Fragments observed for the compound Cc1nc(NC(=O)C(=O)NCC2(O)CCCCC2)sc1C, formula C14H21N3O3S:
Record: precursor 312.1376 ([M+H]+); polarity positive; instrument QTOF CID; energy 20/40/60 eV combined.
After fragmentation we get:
strong (>30%): 155.028 [C6H7N2OS+] 294.128 [C14H20N3O2S+]
medium (5-30%): 95.086 [C7H11+] 112.113 [C7H14N+] 200.050 [C7H10N3O2S+] 312.139 [C14H22N3O3S+]
weak (<5%): 87.027 128.017 140.107 [C8H14NO+] 201.039
CCS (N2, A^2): 179.2
